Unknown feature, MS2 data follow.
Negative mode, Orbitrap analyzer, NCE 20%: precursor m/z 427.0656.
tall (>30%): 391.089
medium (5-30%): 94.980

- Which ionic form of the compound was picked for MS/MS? [M+Cl]-
- From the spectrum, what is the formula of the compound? C19H21ClN2O3S
- Enter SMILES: Cc1ccc(S(=O)(=O)NCC2CC(=O)N(c3ccc(Cl)cc3)C2)c(C)c1
